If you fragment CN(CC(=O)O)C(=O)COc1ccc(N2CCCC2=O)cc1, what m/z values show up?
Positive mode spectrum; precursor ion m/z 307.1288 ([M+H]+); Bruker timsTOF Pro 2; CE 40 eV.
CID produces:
abundant (above 30% of base peak): m/z 122.0604 162.0919 190.0867 160.0761 178.0867 177.0786 176.0714
less abundant (5-30%): m/z 69.0337
